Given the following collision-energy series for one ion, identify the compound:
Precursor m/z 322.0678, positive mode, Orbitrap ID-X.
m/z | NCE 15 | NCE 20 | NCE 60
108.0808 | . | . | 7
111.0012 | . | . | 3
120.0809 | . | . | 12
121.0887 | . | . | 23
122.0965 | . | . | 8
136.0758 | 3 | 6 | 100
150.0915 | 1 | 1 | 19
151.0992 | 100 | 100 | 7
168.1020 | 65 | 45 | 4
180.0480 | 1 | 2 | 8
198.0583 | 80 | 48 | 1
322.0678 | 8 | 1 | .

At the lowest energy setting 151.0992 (C9H13NO+) is the base peak; at the highest, 136.0758 (C8H10NO+) is.
adduct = [M+H]+
fragments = 198.0583 C9H12NO2S+, 151.0992 C9H13NO+, 150.0915 C9H12NO+, 136.0758 C8H10NO+, 121.0887 C8H11N+, 120.0809 C8H10N+
formula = C14H15N3O2S2
smiles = COc1c(C)cnc(C[S+]([O-])c2nc3sccc3[nH]2)c1C
